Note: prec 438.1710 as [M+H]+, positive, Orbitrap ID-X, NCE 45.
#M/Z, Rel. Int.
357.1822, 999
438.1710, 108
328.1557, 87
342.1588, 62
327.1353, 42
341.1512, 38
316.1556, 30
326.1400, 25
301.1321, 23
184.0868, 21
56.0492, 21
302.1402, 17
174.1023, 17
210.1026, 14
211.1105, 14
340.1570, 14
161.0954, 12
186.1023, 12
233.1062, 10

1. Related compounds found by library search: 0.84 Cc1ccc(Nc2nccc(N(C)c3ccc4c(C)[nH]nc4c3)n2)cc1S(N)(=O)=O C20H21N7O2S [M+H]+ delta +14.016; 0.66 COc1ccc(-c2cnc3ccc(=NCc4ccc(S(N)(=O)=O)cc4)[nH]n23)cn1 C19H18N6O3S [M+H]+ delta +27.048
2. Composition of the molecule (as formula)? C21H23N7O2S
3. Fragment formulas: 357.1822 C21H21N6+; 342.1588 C20H18N6+; 328.1557 C20H18N5+
4. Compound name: Pazopanib
5. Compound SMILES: Cc1ccc(Nc2nccc(N(C)c3ccc4c(C)n(C)nc4c3)n2)cc1S(N)(=O)=O
